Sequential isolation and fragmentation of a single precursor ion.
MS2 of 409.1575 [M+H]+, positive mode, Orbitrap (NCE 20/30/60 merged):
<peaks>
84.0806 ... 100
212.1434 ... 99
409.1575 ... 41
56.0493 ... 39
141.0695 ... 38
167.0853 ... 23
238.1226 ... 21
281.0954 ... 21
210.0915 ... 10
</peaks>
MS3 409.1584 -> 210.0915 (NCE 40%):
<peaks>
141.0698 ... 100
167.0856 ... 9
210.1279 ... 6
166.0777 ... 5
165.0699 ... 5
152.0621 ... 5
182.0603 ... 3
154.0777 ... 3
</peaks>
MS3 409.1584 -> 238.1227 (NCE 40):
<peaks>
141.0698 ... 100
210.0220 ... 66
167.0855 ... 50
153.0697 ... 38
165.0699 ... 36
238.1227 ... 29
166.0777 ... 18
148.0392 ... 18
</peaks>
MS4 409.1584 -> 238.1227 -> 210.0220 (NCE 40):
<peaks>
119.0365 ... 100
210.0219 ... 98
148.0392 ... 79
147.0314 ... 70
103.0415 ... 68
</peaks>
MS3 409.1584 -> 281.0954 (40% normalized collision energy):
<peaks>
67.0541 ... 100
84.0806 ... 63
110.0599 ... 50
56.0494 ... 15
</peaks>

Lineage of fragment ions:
C23H25N2O3S+ -(C9H13NO2S)-> C14H12NO+
C23H25N2O3S+ -(C7H9NO2S)-> C16H16NO+
C23H25N2O3S+ -(C10H8)-> C13H17N2O3S+
Molecular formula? C23H24N2O3S. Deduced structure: CS(=O)(=O)c1cccc(NC(=O)N2CCC(c3cccc4ccccc34)CC2)c1.
